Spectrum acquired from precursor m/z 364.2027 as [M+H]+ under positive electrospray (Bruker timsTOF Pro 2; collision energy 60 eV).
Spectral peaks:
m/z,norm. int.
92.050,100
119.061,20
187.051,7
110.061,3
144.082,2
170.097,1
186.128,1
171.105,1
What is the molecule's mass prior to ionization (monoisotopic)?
363.1947
Any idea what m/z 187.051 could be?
C10H7N2O2+
Provide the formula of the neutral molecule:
C22H25N3O2
2D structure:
Cc1ccc2ncc(C(=O)Nc3c(C(C)C)cccc3C(C)C)c(=O)n2c1
